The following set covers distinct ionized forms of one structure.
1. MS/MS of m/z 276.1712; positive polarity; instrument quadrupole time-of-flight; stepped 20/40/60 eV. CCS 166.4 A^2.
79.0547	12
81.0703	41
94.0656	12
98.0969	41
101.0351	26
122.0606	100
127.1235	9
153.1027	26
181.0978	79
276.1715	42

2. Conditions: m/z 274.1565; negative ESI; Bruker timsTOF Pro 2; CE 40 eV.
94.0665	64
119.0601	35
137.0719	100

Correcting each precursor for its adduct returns 275.1639 from 276.1712 as [M+H]+, 275.1638 from 274.1565 as [M-H]-.
{"formula": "C15H21N3O2", "fragments": "from the [M-H]- precursor, 137.0719 C7H9N2O-, 119.0601 C7H7N2-, 94.0665 C6H8N-", "smiles": "Cc1cc(C)c(C(=O)N2CC(=O)NC3CCCCC32)[nH]1"}
